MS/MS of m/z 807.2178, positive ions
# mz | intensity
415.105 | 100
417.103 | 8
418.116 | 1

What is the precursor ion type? [2M+Na]+. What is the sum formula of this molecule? C17H20N4O5S. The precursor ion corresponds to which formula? C34H40N8NaO10S2+. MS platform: Bruker timsTOF Pro 2. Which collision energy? 60 eV. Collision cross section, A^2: 272.9.
